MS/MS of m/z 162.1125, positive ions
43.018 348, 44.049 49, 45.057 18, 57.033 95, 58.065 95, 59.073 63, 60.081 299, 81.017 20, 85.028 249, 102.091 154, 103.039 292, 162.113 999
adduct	[M]+
formula	C7H16NO3+
neutral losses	C3H9N (trimethylamine) to 103.039, C2H4O2 (acetic acid) to 102.091
diagnostic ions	85.028 = acylcarnitine marker, 60.081 = protonated trimethylamine, 58.065 = dimethyliminium
np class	Fatty acids / Fatty esters
smiles	C[N+](C)(C)CC(O)CC(=O)O
name	L-carnitine
instrument	Orbitrap ID-X
collision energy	stepped or merged NCE 20/30/45/60
